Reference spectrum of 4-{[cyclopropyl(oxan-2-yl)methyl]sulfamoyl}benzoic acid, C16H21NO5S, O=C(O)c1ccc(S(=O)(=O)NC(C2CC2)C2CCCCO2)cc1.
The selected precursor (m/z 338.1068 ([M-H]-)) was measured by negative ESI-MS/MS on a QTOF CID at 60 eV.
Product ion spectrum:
m_z <- c(63.962, 64.969, 76.031, 92.026, 122.097, 139.993, 141.001, 156.011, 218.086)
rel_int <- c(25, 15, 86, 2, 6, 100, 6, 8, 11)
assignment <- c("O2S-", "HO2S-", "C6H4-", "C6H4O-", "C8H12N-", "C6H4O2S-", "C6H5O2S-", "C6H6NO2S-", "C9H16NO3S-")
